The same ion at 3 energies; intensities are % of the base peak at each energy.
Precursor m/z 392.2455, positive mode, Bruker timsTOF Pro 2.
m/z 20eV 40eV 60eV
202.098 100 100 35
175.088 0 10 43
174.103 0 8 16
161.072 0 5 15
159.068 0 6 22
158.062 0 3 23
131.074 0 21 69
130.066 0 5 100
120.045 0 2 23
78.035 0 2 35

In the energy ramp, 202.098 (C11H12N3O+) starts as the base peak and 130.066 (C9H8N+) ends as it.
- How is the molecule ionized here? [M+H]+
- Label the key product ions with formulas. 202.098 C11H12N3O+, 175.088 C10H11N2O+, 174.103 C10H12N3+, 161.072 C9H9N2O+, 131.074 C9H9N+, 130.066 C9H8N+, 78.035 C5H4N+
- Formula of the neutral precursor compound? C23H29N5O
- Enter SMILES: Cc1ccc(C)c(N2CCN(Cc3c(C)nn(C)c3Oc3cccnc3)CC2)c1
